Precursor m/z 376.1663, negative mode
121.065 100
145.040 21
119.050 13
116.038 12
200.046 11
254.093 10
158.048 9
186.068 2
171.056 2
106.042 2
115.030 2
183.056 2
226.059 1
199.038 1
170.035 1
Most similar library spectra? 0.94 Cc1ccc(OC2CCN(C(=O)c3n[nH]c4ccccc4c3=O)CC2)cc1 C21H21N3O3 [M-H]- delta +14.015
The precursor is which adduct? [M-H]-
How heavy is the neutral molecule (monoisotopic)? 377.1739
Best-fit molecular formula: C22H23N3O3
Formula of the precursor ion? C22H22N3O3-
Annotated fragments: 254.093 C14H12N3O2-, 200.046 C10H6N3O2-, 145.040 C8H5N2O-, 121.065 C8H9O-, 119.050 C8H7O-, 116.038 C7H4N2-
Connectivity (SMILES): [nH]1nc(C(=O)N2CCC(Oc3ccc(C)c(C)c3)CC2)c(=O)c2ccccc12
Instrument: Bruker timsTOF Pro 2
CE: 60 eV
Collision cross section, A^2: 203.2
